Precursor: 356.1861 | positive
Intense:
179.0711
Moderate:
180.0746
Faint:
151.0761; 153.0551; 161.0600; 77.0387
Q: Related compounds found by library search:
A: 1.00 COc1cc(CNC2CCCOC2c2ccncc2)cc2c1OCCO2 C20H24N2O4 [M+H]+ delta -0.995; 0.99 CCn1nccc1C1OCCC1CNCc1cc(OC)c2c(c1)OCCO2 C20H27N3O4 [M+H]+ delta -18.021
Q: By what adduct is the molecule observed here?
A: [M+H]+
Q: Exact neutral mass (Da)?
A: 355.1784
Q: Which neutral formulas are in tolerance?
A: C21H25NO4 (+1.3 ppm), C15H26N5O3P (+4.2 ppm), C15H34NO2PS2 (+5.5 ppm), C11H27Cl2N9 (+6.1 ppm), C16H31F2NOS2 (-7.6 ppm); 42 CHNOPSFCl formulas within 10 ppm
Q: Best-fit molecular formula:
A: C21H25NO4
Q: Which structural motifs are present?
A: methoxy; secondary amine; benzene ring
Q: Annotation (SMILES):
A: O1CCOc2c(OC)cc(CNCC3CCOC3c3ccccc3)cc21
Q: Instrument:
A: Bruker timsTOF Pro 2
Q: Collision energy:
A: 40 eV
Q: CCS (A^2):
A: 185.8
